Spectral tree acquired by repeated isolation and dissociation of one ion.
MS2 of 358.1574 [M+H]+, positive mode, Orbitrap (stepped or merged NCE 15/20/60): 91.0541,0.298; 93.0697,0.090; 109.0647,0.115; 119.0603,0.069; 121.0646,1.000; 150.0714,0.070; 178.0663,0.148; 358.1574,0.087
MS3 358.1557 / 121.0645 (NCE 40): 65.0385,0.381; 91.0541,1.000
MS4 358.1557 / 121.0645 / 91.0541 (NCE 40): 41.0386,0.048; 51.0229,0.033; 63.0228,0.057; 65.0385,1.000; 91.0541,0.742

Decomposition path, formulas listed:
C19H21FN3O3+, minus C11H12FN3O2 gives C8H9O+, minus CH2O gives C7H7+
Question: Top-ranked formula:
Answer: C19H20FN3O3
Question: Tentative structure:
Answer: COc1ccccc1CNC(=O)NC1CC(=O)N(c2cccc(F)c2)C1
